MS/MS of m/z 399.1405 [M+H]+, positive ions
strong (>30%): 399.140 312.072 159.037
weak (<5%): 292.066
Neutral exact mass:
398.1321
From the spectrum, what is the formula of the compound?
C18H21ClF2N4O2
Which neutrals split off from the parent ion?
C4H9NO (morpholine) to 312.072
Canonical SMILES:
Cn1ncc(C(=O)NCC(c2ccccc2Cl)N2CCOCC2)c1C(F)F
What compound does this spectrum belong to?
N-[2-(2-chlorophenyl)-2-(morpholin-4-yl)ethyl]-5-(difluoromethyl)-1-methyl-1H-pyrazole-4-carboxamide
Instrument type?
Bruker timsTOF Pro 2
CE:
20 eV
Collision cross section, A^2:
188.4
